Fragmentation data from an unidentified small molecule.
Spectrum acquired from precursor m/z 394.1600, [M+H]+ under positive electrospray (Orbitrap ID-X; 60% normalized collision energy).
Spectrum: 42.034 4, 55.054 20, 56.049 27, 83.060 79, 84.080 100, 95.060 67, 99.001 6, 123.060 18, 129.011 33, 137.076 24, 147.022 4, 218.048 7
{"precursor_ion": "C19H25FN3O3S+", "diagnostic_ions": "84.080 = tetrahydropyridinium (piperidine type)", "formula": "C19H24FN3O3S", "groups": "amide, benzene ring, piperidine, imidazole, aryl fluoride", "smiles": "Cc1cc(CCC(=O)N2CCC(S(=O)(=O)c3nccn3C)CC2)ccc1F"}
